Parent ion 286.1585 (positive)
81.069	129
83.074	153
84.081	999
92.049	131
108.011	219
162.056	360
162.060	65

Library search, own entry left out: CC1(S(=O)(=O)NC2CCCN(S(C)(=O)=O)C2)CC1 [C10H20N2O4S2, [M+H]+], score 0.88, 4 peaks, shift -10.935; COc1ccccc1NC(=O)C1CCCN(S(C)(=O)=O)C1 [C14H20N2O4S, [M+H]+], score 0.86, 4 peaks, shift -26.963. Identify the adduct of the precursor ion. [M+H]+. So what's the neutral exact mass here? 285.1511. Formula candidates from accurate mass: C13H23N3O2S (+0.4 ppm), C12H25ClFNO3 (+1.8 ppm), C8H24ClN7S (+3.4 ppm), C10H25Cl2N5 (+8.8 ppm), C11H22F3N3S (+9.0 ppm); 20 CHNOPSFCl formulas within 10 ppm. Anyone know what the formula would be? C13H23N3O2S. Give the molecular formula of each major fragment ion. 108.011 C2H6NO2S+, 84.081 C5H10N+, 83.074 C5H9N+. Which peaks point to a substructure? 84.081 = tetrahydropyridinium (piperidine type). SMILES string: CS(=O)(=O)N1CCC(NC2CCCC(C#N)C2)CC1. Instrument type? Bruker timsTOF Pro 2. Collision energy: 40 eV. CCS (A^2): 166.8.
